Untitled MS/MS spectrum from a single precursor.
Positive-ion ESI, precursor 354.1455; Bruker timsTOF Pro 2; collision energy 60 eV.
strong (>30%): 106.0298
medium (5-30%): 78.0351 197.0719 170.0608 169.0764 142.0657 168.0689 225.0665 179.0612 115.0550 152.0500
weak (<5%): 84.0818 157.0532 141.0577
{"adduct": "[M+H]+", "neutral_mass": "353.1376", "precursor_ion": "C19H20N3O4+", "fragments": "225.0665 C13H9N2O2+, 197.0719 C12H9N2O+, 170.0608 C11H8NO+, 169.0764 C11H9N2+, 168.0689 C11H8N2+, 142.0657 C10H8N+, 106.0298 C6H4NO+, 78.0351 C5H4N+", "diagnostic_ions": "84.0818 = tetrahydropyridinium (piperidine type)", "formula": "C19H19N3O4", "rdbe": "12", "groups": "carboxylic acid; amide; benzene ring; pyridine; piperidine", "smiles": "C(=O)(c1cccc(NC(=O)c2cccnc2)c1)N1CCCCC1C(=O)O", "name": "(2S)-1-[3-(pyridine-3-amido)benzoyl]piperidine-2-carboxylic acid"}
